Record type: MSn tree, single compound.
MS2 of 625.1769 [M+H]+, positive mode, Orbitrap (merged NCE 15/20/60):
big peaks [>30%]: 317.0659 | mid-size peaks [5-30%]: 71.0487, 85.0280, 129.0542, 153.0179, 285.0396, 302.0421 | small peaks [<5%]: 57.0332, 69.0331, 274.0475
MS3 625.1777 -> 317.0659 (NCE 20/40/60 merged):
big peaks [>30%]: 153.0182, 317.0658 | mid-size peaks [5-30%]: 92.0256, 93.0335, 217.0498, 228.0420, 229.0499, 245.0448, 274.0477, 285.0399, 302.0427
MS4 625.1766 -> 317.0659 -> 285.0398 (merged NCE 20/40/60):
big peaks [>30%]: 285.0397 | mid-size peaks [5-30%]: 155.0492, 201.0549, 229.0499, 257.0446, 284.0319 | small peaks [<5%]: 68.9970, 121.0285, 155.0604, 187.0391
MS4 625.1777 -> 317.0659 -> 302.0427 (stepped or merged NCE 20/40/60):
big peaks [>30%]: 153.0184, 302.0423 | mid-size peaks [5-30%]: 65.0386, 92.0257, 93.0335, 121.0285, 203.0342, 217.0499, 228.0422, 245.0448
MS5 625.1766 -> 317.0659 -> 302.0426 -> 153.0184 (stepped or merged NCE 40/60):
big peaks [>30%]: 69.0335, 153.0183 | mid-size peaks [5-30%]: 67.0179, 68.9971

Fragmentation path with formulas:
C28H33O16+ -(C12H20O9)-> C16H13O7+ -(CH4O)-> C15H9O6+
C28H33O16+ -(C12H20O9)-> C16H13O7+ -(CH3)-> C15H10O7+ -(C8H5O3)-> C7H5O4+
Empirical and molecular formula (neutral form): C28H32O16. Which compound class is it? Flavonoids / Flavonoid glycosides. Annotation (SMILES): c1(OC)cc(-c2oc3cc(O)cc(O)c3c(=O)c2OC2OC(CO)C(O)C(O)C2OC2OC(C)C(O)C(O)C2O)ccc1O. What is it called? Isorhamnetin 3-neohesperidoside. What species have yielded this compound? Calendula officinalis, Zea mays.
